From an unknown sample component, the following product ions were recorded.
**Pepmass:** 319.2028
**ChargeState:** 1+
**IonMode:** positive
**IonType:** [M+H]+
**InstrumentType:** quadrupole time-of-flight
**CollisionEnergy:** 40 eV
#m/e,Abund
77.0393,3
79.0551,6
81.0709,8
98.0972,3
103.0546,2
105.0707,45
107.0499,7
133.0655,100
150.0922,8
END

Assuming [M+H]+, what neutral mass results? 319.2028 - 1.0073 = 318.1955 Da.
Q: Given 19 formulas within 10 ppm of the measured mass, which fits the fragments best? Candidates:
C18H26N2O3 +3.7 ppm, 100%
C23H26O -8.9 ppm, 94%
C15H28ClFN4 -9.8 ppm, 72%
In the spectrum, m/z 150.0922 is attributed to C9H12NO+ from C18H26N2O3, which C23H26O cannot reproduce.
Assigned: C18H26N2O3; ppm error +3.7; rings + double bonds 7.
Fragment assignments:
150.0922 C9H12NO+, loss of C9H15NO2
133.0655 C9H9O+, loss of C9H18N2O2
107.0499 C7H7O+, loss of C11H20N2O2
105.0707 C8H9+, loss of C10H18N2O3
81.0709 C6H9+, loss of C12H18N2O3
79.0551 C6H7+, loss of C12H20N2O3
77.0393 C6H5+, loss of C12H22N2O3; phenyl
Portions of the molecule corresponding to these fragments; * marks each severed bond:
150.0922 *NC1COc2ccccc2C1
133.0655 *C1COc2ccccc2C1
81.0709 *CCC1CC(*)C1
77.0393 *c1ccccc1*
Result: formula C18H26N2O3, SMILES CCOC1CC(CCNC(=O)NC2COc3ccccc3C2)C1
